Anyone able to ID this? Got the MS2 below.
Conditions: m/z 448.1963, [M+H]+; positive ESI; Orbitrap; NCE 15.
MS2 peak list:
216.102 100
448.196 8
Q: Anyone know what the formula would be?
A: C24H25N5O4
Q: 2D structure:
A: CCOc1ccc(-c2nc(Cn3nnc(C(=O)Nc4ccccc4OC)c3C)c(C)o2)cc1
